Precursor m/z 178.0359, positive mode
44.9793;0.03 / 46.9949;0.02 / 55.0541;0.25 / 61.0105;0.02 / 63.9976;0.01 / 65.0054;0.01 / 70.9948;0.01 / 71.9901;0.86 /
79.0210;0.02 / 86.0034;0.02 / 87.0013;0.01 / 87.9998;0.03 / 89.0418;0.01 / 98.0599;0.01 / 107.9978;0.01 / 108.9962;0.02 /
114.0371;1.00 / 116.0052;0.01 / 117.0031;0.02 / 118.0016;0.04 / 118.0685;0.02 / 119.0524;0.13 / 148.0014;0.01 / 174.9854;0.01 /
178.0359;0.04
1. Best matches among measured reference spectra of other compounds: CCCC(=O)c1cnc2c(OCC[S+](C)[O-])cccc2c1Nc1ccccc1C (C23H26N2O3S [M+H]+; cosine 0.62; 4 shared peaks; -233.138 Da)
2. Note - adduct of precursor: [M+H]+
3. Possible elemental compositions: C6H3N5O2 (-0.3 ppm), C6H11NOS2 (+2.4 ppm)
4. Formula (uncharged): C6H11NOS2
5. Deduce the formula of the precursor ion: C6H12NOS2+
6. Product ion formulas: 119.0524 C5H11OS+, 114.0371 C5H8NS+, 71.9901 C2H2NS+, 55.0541 C4H7+
7. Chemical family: Organosulfur compounds / Sulfoxides
8. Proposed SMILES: C[S+]([O-])CCCCN=C=S
9. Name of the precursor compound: 4-Methylsulfinylbutyl isothiocyanate
10. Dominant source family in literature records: Brassicaceae
11. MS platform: Orbitrap ID-X
12. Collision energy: stepped or merged NCE 15/20/60
